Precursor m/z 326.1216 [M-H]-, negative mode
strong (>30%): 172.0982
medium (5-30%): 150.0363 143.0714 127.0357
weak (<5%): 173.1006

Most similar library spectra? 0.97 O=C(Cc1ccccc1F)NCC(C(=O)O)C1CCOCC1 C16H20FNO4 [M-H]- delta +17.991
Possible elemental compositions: C16H19F2NO4 (+2.0 ppm), C14H24F3NS2 (-4.1 ppm), C12H26NO5PS (+5.9 ppm), C16H23Cl2N3 (+6.0 ppm), C15H17N7S (+6.9 ppm); 46 CHNOPSFCl formulas within 10 ppm
Candidate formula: C16H19F2NO4
Give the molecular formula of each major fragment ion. 172.0982 C8H14NO3-; 150.0363 C8H5FNO-; 143.0714 C7H11O3-
Tentative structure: O=C(Cc1ccc(F)cc1F)NCC(C(=O)O)C1CCOCC1
MS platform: Bruker timsTOF Pro 2
Which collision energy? 40 eV
Collision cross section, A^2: 175.3
